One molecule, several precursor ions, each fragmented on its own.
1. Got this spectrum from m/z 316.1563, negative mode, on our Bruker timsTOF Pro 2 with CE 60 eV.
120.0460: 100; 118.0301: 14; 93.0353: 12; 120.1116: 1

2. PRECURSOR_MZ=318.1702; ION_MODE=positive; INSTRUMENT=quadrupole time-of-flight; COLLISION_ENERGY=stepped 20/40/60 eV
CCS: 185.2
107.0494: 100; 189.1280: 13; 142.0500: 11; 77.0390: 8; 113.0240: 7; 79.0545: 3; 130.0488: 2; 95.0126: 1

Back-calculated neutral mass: 317.1636 from 316.1563 as [M-H]-; 317.1629 from 318.1702 as [M+H]+.
{"formula": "C18H23NO4", "fragments": "from the [M+H]+ precursor, 189.1280 C13H17O+, 142.0500 C6H8NO3+, 113.0240 C5H5O3+, 107.0494 C7H7O+, 77.0390 C6H5+", "smiles": "O=C(O)C1(C(=O)NCc2ccc(OC3CCCCC3)cc2)CC1"}
